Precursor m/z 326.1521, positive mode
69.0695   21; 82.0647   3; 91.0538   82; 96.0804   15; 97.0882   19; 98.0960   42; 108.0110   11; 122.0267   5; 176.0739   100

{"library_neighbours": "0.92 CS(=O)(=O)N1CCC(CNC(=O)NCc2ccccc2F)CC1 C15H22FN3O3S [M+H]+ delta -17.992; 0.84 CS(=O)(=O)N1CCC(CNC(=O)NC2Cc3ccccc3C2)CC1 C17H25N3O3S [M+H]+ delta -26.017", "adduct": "[M+H]+", "formula": "C15H23N3O3S", "fragments": "176.0739 C7H14NO2S+, 98.0960 C6H12N+, 97.0882 C6H11N+, 91.0538 C7H7+, 69.0695 C5H9+", "diagnostic_ions": "91.0538 = benzyl/tropylium", "smiles": "CS(=O)(=O)N1CCC(CNC(=O)NCc2ccccc2)CC1", "instrument": "Orbitrap ID-X", "collision_energy": "60% (normalized)"}
